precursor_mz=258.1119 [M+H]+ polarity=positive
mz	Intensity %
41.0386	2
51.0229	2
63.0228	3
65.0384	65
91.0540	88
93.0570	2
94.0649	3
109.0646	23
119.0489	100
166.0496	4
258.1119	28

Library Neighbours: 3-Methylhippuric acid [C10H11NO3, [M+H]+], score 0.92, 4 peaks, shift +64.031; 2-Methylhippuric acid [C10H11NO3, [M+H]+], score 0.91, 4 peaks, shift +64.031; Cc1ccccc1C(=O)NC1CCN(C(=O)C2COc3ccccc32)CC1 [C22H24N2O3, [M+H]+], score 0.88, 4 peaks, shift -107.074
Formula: C15H15NO3
Fragments: 166.0496 C8H8NO3+, 119.0489 C8H7O+, 91.0540 C7H7+, 65.0384 C5H5+, 63.0228 C5H3+
Groups: carboxylic acid; ketone; benzene ring
Name: tolmetin
Smiles: Cc1ccc(C(=O)c2ccc(CC(=O)O)n2C)cc1
Instrument: Orbitrap ID-X, MSn scans merged into one pseudo-MS2
Collision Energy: stepped or merged NCE 15/20/30/40/60
